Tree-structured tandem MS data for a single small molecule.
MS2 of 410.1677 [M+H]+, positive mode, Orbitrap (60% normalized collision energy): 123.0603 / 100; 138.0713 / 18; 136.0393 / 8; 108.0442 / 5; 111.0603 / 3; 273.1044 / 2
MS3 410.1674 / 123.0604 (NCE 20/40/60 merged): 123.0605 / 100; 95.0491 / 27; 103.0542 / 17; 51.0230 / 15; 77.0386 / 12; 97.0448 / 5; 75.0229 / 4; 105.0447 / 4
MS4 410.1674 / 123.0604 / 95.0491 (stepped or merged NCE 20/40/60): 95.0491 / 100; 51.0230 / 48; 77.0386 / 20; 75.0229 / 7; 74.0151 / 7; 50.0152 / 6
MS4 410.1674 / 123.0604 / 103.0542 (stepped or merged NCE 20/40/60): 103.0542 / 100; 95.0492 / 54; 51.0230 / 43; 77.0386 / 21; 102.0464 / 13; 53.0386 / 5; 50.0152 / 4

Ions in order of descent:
C23H22F2N3O2+, minus C15H14FN3O2 gives C8H8F+, minus FH gives C8H7+
formula: C23H21F2N3O2
smiles: O=C(NCc1ccc(F)c(C)c1)c1cncc(C(=O)NCc2ccc(F)c(C)c2)c1
